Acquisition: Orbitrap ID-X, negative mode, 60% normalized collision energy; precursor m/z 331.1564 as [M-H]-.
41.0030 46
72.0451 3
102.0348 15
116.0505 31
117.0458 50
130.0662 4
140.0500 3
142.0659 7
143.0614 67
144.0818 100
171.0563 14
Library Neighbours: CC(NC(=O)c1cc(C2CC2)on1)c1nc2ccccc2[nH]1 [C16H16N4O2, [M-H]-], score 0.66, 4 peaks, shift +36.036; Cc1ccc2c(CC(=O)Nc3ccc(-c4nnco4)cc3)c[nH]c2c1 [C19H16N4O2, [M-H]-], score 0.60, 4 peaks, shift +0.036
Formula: C20H20N4O
Groups: amide, nitrile, benzene ring, pyrazole
Smiles: CC(c1cccc(C#N)c1)N(C)C(=O)CCc1[nH]nc2ccccc12
